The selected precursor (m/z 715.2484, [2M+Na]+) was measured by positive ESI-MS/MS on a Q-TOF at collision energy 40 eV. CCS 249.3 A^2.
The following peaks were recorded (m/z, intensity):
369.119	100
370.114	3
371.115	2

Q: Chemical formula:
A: C19H17F3N2O
